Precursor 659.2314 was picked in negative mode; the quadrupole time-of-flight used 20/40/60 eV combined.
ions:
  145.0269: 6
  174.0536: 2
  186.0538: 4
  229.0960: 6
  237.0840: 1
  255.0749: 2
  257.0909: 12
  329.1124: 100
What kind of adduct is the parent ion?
[2M-H]-
Anyone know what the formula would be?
C15H17F3N2O3
Fragmentation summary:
329.1124 C15H16F3N2O3-; 257.0909 C12H12F3N2O-; 145.0269 C7H4F3-
What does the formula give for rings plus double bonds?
7
Report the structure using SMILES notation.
O=C(O)CCN1CCN(C(=O)c2ccc(C(F)(F)F)cc2)CC1
